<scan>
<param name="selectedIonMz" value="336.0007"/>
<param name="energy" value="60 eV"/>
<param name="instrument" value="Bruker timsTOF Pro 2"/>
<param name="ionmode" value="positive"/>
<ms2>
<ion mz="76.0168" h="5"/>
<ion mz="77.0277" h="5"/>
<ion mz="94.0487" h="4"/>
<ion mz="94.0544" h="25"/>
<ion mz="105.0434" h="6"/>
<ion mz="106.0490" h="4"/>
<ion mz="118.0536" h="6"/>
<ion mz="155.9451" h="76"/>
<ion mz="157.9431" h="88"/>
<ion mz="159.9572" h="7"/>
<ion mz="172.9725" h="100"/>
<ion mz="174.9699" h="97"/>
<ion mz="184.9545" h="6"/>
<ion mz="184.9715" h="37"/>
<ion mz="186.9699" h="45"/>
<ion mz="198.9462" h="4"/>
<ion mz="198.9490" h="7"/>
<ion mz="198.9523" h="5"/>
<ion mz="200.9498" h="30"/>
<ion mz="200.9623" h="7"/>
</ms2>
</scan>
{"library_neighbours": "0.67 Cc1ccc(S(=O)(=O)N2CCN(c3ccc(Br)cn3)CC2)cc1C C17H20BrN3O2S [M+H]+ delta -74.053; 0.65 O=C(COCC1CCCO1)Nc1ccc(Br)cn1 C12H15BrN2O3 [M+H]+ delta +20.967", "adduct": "[M+H]+", "formula": "C10H14BrN3O3S", "smiles": "CCS(=O)(=O)N(C)CC(=O)Nc1ccc(Br)cn1"}
